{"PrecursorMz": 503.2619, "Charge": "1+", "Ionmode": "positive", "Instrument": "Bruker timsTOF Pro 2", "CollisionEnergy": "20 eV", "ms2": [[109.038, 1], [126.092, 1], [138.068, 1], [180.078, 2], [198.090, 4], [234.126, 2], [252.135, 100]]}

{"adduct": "[2M+H]+", "formula": "C12H17N3O3", "smiles": "Cc1cc(C(=O)N(CCC(=O)O)CC2CC2)n[nH]1"}
